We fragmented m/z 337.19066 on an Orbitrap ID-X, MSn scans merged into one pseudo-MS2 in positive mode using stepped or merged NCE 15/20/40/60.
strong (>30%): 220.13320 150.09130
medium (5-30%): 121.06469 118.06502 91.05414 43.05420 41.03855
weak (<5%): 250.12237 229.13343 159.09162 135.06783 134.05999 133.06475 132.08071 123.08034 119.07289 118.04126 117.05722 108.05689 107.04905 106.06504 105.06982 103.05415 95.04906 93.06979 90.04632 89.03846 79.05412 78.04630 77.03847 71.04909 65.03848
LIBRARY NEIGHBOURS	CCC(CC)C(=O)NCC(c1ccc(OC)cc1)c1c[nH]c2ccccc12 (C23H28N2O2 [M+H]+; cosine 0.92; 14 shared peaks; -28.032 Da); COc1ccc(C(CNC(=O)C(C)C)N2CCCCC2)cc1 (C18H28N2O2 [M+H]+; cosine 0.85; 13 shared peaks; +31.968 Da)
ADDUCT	[M+H]+
NEUTRAL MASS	336.1838
CANDIDATE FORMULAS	C18H28ClF3 (+0.7 ppm), C21H24N2O2 (-1.2 ppm), C18H25FN2O3 (-4.6 ppm); 16 CHNOPSFCl formulas within 5 ppm
FORMULA	C21H24N2O2
PRECURSOR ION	C21H25N2O2+
FRAGMENTS	220.13320 C13H18NO2+; 150.09130 C9H12NO+; 121.06469 C8H9O+; 119.07289 C8H9N+; 118.06502 C8H8N+; 91.05414 C7H7+; 43.05420 C3H7+; 41.03855 C3H5+
SMILES	C(=O)(NCC(c1ccc(OC)cc1)c1c[nH]c2ccccc12)C(C)C
